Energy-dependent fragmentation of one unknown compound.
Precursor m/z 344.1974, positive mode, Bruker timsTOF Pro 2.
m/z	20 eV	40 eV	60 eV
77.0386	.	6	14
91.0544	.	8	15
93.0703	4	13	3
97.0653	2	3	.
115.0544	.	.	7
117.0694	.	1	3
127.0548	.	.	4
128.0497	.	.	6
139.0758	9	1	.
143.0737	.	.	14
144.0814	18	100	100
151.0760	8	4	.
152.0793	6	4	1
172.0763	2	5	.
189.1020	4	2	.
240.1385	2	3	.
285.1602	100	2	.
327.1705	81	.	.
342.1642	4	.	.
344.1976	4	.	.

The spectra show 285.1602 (C17H21N2O2+) as the strongest signal at low energy, with 144.0814 (C10H10N+) taking its place at high energy.
1. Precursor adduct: [M+H]+
2. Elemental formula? C19H25N3O3
3. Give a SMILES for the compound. Cc1cn(CC(=O)NC(CC(N)=O)C2CCOCC2)c2ccccc12
